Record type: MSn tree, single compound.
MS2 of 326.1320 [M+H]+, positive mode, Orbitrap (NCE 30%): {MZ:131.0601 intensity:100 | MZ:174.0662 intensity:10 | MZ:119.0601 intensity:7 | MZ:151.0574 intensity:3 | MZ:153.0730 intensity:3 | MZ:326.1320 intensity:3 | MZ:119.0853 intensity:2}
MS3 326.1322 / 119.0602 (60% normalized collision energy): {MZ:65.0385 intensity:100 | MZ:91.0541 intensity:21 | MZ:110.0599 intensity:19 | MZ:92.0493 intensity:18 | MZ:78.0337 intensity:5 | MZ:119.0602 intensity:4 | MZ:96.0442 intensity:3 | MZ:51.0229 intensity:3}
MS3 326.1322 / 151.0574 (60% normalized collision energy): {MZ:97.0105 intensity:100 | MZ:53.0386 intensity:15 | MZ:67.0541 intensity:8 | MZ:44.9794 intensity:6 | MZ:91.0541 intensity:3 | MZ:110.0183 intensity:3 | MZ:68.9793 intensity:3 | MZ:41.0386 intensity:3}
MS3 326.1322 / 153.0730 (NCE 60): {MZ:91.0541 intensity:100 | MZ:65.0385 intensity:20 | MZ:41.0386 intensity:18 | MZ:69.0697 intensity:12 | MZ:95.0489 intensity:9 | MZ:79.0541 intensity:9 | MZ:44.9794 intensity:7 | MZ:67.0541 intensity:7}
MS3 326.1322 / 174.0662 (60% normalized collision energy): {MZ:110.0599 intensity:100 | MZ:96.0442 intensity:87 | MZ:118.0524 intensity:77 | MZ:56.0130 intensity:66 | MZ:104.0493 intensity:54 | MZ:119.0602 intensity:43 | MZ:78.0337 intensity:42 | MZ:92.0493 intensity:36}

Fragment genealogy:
C18H20N3OS+, minus C11H13NOS gives C7H7N2+
C18H20N3OS+, minus C9H9N3O gives C9H11S+
C18H20N3OS+, minus C9H7N3O gives C9H13S+
C18H20N3OS+, minus C9H12S gives C9H8N3O+
1. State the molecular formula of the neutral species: C18H19N3OS
2. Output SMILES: O=C(NCc1cnn2ccccc12)C1(c2cccs2)CCCC1
